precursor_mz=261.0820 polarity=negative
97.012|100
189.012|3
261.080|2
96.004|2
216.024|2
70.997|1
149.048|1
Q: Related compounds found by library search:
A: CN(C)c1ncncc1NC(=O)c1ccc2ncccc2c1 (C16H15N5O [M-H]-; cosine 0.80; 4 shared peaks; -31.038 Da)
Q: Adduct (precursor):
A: [M-H]-
Q: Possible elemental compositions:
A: C12H14N4OS (+1.7 ppm), C11H16ClFN2O2 (+3.2 ppm), C14H12F2N2O (-9.5 ppm); 23 CHNOPSFCl formulas within 10 ppm
Q: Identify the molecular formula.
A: C12H14N4OS
Q: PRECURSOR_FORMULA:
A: C12H13N4OS-
Q: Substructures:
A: amide, thiophene, pyrimidine
Q: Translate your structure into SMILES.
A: Cc1cscc1C(=O)Nc1cncnc1N(C)C
Q: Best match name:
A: N-[4-(dimethylamino)pyrimidin-5-yl]-4-methylthiophene-3-carboxamide
Q: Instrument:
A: Bruker timsTOF Pro 2
Q: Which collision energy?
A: 40 eV
Q: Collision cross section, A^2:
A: 160.1
